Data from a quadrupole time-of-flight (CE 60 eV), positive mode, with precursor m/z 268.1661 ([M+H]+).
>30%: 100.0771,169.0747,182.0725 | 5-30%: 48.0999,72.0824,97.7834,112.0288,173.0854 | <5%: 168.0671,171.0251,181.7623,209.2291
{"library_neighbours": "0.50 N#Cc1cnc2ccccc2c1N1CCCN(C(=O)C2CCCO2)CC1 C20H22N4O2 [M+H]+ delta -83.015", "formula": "C13H21N3O3", "rdbe": "5", "groups": "amide; secondary amine; morpholine", "smiles": "Cc1onc(C)c1CCNC(=O)C1NCCOC1C"}
